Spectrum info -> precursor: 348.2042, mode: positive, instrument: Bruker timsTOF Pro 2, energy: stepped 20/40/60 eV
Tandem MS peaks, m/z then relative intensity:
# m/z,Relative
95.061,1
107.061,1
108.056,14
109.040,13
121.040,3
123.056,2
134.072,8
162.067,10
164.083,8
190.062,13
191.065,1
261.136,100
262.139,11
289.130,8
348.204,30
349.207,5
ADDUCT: [M+H]+
FORMULA: C17H25N5O3
NAME: (2S)-N-ethyl-N,3-dimethyl-2-{[4-methyl-2-(1-methyl-1H-pyrazol-4-yl)-1,3-oxazol-5-yl]formamido}butanamide
SMILES: CCN(C)C(=O)C(NC(=O)c1oc(-c2cnn(C)c2)nc1C)C(C)C
